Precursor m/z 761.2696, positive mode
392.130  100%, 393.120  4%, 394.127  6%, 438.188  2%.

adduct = [2M+Na]+
formula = C21H23NO3S
instrument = Bruker timsTOF Pro 2
collision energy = 20 eV
